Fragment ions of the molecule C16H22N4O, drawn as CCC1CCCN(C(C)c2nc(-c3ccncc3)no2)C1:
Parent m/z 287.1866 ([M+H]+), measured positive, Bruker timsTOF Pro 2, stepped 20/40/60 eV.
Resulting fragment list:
dominant [>30%]	140.144 [C9H18N+]
intermediate [5-30%]	134.061 106.066 72.081 [C4H10N+]
minor [<5%]	78.034 [C5H4N+] 148.051 [C7H6N3O+] 105.045 287.186 [C16H23N4O+]
